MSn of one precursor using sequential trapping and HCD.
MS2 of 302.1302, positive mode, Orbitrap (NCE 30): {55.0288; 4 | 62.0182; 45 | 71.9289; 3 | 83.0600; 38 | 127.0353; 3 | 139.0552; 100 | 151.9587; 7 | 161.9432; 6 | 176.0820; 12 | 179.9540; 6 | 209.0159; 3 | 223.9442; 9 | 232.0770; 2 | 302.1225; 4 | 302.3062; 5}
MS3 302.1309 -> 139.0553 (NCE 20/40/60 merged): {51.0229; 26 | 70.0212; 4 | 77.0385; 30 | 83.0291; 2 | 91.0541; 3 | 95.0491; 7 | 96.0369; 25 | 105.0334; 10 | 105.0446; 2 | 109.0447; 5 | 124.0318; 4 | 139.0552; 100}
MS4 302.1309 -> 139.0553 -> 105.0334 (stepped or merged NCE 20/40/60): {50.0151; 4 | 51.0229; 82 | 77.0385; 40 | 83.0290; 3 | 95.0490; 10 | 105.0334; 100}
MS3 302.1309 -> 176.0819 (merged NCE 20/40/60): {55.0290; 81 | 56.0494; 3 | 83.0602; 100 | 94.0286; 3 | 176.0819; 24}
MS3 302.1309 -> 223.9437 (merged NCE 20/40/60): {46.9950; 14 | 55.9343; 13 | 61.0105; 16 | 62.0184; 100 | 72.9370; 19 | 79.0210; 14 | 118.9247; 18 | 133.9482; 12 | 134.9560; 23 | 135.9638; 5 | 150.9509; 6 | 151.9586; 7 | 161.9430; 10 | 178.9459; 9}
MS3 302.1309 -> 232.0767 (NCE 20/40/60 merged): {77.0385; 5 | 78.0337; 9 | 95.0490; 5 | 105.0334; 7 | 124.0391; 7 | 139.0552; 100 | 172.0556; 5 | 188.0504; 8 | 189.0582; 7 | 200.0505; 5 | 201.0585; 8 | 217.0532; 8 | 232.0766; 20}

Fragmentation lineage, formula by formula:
C16H17FN3O2+ -(C8H9N3O)-> C8H8FO+ -(CH3F)-> C7H5O+
C16H17FN3O2+ -(C7H7FO)-> C9H10N3O+
Question: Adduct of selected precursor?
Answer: [M+H]+
Question: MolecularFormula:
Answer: C16H16FN3O2
Question: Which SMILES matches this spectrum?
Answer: CCc1noc(-c2cccn2Cc2ccc(OC)c(F)c2)n1
Question: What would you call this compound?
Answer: 3-ETHYL-5-{1-[(3-FLUORO-4-METHOXYPHENYL)METHYL]-1H-PYRROL-2-YL}-1,2,4-OXADIAZOLE
